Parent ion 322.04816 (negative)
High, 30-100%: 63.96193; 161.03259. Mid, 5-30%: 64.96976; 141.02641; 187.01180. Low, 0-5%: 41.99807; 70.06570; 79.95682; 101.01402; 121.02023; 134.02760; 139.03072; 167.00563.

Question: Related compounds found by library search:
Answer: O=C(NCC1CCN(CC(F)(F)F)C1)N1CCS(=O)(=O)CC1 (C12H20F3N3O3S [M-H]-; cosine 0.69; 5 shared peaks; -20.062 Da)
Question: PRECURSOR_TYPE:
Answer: [M-H]-
Question: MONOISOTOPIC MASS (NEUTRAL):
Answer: 323.0551
Question: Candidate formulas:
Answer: C13H10FN3O6 (+0.2 ppm), C11H12F3N3O3S (+0.9 ppm), C10H11F2N3O7 (-3.3 ppm), C8H20Cl2N3O4P (-4.4 ppm); 41 CHNOPSFCl formulas within 5 ppm
Question: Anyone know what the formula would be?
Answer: C11H12F3N3O3S
Question: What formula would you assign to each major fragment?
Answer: 161.03259 C6H4F3N2-, 141.02641 C6H3F2N2-, 63.96193 O2S-
Question: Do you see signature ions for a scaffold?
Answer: 41.99807 = cyanate
Question: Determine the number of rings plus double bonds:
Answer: 6
Question: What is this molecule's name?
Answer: 1,1-dioxo-N-[6-(trifluoromethyl)pyridin-3-yl]-1lambda6-thiomorpholine-4-carboxamide
Question: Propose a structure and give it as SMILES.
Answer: O=C(Nc1ccc(C(F)(F)F)nc1)N1CCS(=O)(=O)CC1
Question: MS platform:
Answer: Orbitrap ID-X
Question: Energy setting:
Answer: 60% (normalized)
